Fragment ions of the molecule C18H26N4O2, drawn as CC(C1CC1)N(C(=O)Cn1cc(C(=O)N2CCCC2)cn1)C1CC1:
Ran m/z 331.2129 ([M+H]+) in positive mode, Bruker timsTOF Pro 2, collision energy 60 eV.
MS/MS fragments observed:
(70.0657, 5); (72.0814, 10); (80.0135, 100); (81.0453, 4); (82.0292, 6); (84.0814, 85); (95.0244, 40); (98.0602, 13); (107.0246, 53); (108.0453, 4); (109.0396, 12); (109.0761, 2); (122.0607, 3); (135.0194, 8); (136.0510, 4); (150.0790, 7); (151.0869, 3); (178.0977, 25); (192.0774, 15); (206.0910, 2)
Collision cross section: 187.3
